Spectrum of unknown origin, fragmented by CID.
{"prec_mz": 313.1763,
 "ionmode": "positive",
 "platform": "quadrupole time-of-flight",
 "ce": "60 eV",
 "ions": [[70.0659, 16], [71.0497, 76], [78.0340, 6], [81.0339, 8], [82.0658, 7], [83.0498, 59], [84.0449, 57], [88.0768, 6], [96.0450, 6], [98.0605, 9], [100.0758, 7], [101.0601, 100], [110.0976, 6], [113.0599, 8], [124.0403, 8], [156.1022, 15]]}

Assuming [M+H]+, what neutral mass results? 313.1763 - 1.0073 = 312.1690 Da.
10 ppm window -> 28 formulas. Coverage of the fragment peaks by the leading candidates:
C15H24N2O5 +1.6 ppm, 100%
C13H21FN6O2 -6.3 ppm, 100%
C14H25N4O2P -8.0 ppm, 100%
The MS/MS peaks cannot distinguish C15H24N2O5 from C13H21FN6O2. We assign C15H24N2O5 (+1.6 ppm error, RDBE 5).
Consistent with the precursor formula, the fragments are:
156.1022 C8H14NO2+, loss of C7H11NO3
101.0601 C5H9O2+, loss of C10H16N2O3
98.0605 C5H8NO+, loss of C10H17NO4
84.0449 C4H6NO+, loss of C11H19NO4
83.0498 C5H7O+, loss of C10H18N2O4
71.0497 C4H7O+, loss of C11H18N2O4
70.0659 C4H8N+, loss of C11H17NO5
Substructures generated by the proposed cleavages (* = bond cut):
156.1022 *N1CC(C)OC2(CCOC2)C1
101.0601 *C1(C(=O)OC)CC1
71.0497 *C1(*)CCOC1
70.0659 *NCC1(*)CC1
The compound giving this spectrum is methyl 1-[({7-methyl-2,6-dioxa-9-azaspiro[4.5]decane-9-carbonyl}amino)methyl]cyclopropane-1-carboxylate, C15H24N2O5, SMILES O(C)C(=O)C1(CNC(=O)N2CC(C)OC3(CCOC3)C2)CC1.
